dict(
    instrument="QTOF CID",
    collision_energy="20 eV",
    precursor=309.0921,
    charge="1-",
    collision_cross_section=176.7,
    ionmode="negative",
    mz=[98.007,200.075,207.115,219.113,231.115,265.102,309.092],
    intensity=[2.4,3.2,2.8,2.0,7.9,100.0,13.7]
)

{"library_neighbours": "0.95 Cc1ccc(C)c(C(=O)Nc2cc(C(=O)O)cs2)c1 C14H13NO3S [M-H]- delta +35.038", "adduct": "[M-H]-", "formula": "C14H18N2O4S", "precursor_ion": "C14H17N2O4S-", "fragments": "265.102 C13H17N2O2S-", "rdbe": "7", "smiles": "CC(C)CN1CC(C(=O)Nc2cc(C(=O)O)cs2)CC1=O", "name": "5-[1-(2-methylpropyl)-5-oxopyrrolidine-3-amido]thiophene-3-carboxylic acid"}
